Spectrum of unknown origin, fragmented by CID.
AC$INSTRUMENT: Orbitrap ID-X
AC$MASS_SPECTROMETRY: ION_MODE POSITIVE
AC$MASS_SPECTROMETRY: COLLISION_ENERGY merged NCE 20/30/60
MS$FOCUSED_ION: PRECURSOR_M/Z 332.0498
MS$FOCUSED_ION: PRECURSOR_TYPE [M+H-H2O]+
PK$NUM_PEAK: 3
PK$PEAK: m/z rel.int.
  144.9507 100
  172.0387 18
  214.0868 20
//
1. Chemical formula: C17H16ClNO3S
2. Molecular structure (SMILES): c1ccc2c(c1)C(O)(CC(=O)c1ccc(Cl)s1)C(=O)N2C(C)C
